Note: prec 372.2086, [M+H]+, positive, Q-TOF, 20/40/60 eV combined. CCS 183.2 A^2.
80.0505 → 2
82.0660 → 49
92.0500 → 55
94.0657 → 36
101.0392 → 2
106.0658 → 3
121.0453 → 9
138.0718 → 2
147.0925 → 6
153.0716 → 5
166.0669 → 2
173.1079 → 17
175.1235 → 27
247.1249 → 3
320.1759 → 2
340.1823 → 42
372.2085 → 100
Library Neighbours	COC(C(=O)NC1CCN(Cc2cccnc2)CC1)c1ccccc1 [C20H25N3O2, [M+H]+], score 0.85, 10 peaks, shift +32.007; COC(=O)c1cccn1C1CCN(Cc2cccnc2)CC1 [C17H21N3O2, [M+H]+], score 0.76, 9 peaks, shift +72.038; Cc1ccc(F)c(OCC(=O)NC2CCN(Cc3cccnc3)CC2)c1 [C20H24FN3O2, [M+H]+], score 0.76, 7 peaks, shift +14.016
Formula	C21H26FN3O2
Precursor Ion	C21H27FN3O2+
Rdbe	10
Smiles	c1ccncc1CN1CCC(NC(=O)C(C)(OC)c2ccccc2F)CC1
